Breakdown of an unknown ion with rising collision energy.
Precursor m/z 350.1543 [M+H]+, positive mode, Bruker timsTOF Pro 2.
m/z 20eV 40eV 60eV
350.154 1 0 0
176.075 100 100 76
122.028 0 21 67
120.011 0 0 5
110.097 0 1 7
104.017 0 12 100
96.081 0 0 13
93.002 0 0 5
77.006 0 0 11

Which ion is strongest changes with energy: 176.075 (C7H14NO2S+) at the low end, 104.017 (C3H6NOS+) at the high end.
{"fragments": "176.075 C7H14NO2S+, 122.028 C3H8NO2S+, 104.017 C3H6NOS+, 96.081 C6H10N+, 77.006 C2H5OS+", "formula": "C17H23N3O3S", "smiles": "C1(C)CCS(=O)(=O)CCN1Cc1nc(CCc2ccccc2)no1"}
